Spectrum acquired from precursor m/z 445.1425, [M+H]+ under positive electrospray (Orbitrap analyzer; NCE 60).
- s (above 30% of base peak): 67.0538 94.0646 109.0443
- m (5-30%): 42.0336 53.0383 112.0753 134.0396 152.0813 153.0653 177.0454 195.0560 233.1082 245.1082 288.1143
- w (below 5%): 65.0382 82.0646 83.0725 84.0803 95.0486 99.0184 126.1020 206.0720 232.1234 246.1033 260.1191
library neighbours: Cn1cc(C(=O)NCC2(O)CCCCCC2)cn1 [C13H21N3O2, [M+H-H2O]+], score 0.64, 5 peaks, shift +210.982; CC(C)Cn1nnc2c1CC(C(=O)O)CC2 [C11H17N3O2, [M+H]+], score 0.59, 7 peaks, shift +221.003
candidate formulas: C22H22ClFN4O3 (-2.8 ppm), C13H24ClF2N8O3P (-3.0 ppm), C16H27Cl2F5N2O2 (-3.9 ppm); 145 CHNOPSFCl formulas within 5 ppm
formula: C22H22ClFN4O3
smiles: COc1ccc(Cl)cc1NC(=O)N1CCCC(c2nnc(Cc3ccc(F)cc3)o2)C1
